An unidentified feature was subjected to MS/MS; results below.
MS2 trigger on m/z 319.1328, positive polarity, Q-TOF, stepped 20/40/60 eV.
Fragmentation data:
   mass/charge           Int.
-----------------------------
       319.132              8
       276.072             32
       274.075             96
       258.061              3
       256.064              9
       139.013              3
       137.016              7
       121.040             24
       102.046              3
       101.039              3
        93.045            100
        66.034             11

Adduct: [M+H]+
Formula: C16H19ClN4O
Smiles: CN(C)C(CNC(=O)c1cnc(C)cn1)c1ccccc1Cl
